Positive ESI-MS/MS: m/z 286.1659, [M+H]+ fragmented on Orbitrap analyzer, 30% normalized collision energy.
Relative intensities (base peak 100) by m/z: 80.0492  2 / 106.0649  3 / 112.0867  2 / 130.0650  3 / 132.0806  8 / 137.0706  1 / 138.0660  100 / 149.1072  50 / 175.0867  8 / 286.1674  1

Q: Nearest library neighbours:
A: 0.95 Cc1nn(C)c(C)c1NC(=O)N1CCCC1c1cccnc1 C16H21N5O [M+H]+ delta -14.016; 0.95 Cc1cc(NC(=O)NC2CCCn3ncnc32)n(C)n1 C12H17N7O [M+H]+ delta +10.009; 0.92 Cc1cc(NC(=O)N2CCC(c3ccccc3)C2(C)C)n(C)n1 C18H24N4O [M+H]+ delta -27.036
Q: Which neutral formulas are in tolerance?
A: C15H27NS2 (+0.5 ppm), C15H19N5O (-1.2 ppm), C7H21ClFN9 (-2.2 ppm), C12H25F2NO2S (+4.3 ppm); 7 CHNOPSFCl formulas within 5 ppm
Q: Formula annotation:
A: C15H19N5O
Q: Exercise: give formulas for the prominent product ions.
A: 175.0867 C10H11N2O+, 149.1072 C9H13N2+, 138.0660 C6H8N3O+, 132.0806 C9H10N+
Q: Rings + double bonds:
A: 9
Q: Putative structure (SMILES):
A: Cc1cc(NC(=O)N2CCCC2c2cccnc2)n(C)n1
